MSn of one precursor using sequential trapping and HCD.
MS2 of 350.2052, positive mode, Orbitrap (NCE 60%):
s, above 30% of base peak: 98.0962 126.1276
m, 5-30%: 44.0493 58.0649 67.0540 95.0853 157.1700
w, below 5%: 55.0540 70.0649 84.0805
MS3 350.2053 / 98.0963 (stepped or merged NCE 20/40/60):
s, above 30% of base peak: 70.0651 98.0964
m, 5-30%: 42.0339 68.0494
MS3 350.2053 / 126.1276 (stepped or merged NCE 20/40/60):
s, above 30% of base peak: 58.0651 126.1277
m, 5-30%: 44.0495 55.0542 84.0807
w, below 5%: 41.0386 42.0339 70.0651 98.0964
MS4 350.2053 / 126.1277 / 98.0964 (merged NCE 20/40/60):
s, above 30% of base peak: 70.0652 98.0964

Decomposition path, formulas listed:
C16H27F3N3O2+, minus C10H15F3N2O2 gives C6H12N+
C16H27F3N3O2+, minus C8H11F3N2O2 gives C8H16N+, minus C2H4 gives C6H12N+
{"adduct": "[M+H]+", "formula": "C16H26F3N3O2", "smiles": "CN(CCC1CCCCN1C)C(=O)C1CCC(C(F)(F)F)NC1=O"}
